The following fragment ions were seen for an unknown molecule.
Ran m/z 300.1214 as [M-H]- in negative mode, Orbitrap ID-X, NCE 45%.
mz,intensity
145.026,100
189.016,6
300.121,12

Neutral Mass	301.1290
Precursor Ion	C15H17F3NO2-
Fragments	145.026 C7H4F3-
Formula	C15H18F3NO2
Rdbe	6
Groups	amide; benzene ring; trifluoromethyl
Smiles	CC1(CNC(=O)c2cccc(C(F)(F)F)c2)CCOCC1
Name	N-[(4-methyloxan-4-yl)methyl]-3-(trifluoromethyl)benzamide
